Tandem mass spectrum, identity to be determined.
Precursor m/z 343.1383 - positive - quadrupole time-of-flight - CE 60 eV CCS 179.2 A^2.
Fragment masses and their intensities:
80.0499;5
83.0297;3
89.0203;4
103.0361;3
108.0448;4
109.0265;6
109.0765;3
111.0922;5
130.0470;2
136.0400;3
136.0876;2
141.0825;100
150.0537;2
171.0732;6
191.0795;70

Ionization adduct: [M+H]+. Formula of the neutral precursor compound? C15H17F3N4O2. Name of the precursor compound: 5-cyclopropyl-N-[2,2,2-trifluoro-1-(1,3,5-trimethyl-1H-pyrazol-4-yl)ethyl]-1,3-oxazole-4-carboxamide. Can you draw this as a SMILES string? Cc1nn(C)c(C)c1C(NC(=O)c1ncoc1C1CC1)C(F)(F)F.
